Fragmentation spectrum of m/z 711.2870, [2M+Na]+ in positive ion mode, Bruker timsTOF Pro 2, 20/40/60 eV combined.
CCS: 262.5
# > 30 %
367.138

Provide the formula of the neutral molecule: C17H20N4O4
Give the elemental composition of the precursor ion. C34H40N8NaO8+
